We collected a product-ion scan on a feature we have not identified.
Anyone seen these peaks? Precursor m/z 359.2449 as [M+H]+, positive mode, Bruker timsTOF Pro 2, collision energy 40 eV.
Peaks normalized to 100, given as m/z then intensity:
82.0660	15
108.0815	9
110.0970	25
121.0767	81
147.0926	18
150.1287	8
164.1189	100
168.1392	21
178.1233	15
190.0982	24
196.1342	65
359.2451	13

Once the [M+H]+ adduct is accounted for, M = 359.2449 - 1.0073 = 358.2376 Da.
Entry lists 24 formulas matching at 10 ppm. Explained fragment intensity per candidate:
C17H31FN4O3 -1.1 ppm, 89%
C20H30N4O2 +2.1 ppm, 100%
C15H31ClN8 +4.5 ppm, 79%
C17H34N4O2S -7.3 ppm, 89%
Most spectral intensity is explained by C20H30N4O2; it sits at +2.1 ppm with RDBE 8.
Interpretation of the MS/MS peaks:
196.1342 C11H18NO2+, loss of C9H13N3
190.0982 C10H12N3O+, loss of C10H19NO
168.1392 C10H18NO+, loss of C10H13N3O
164.1189 C9H14N3+, loss of C11H17NO2
147.0926 C9H11N2+, loss of C11H20N2O2
121.0767 C7H9N2+, loss of C13H22N2O2
110.0970 C7H12N+, loss of C13H19N3O2
Putative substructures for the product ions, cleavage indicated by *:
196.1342 *C(=O)C1CCOC1CC1CCNCC1
190.0982 *C(=O)N1CCN(c2ccccn2)CC1
168.1392 *C1CCOC1CC1CCNCC1
164.1189 *N1CCN(c2ccccn2)CC1
Result: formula C20H30N4O2, SMILES O=C(C1CCOC1CC1CCNCC1)N1CCN(c2ccccn2)CC1
